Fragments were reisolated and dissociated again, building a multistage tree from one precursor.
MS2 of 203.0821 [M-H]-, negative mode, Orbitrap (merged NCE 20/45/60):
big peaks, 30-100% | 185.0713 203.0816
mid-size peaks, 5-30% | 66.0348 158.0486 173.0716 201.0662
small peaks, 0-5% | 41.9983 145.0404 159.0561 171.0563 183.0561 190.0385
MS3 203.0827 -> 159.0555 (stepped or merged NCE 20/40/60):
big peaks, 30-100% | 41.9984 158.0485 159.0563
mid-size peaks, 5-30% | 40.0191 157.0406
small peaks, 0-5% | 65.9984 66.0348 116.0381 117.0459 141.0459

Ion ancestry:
C11H11N2O2- -(C2H4O)-> C9H7N2O-
Assigned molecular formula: C11H12N2O2
Chemical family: Organoheterocyclic compounds > Diazanaphthalenes
NP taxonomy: Alkaloids > Anthranilic acid alkaloids > Quinazoline alkaloids
SMILES: Oc1nc(CCCO)nc2ccccc12
Assigned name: Pegamine
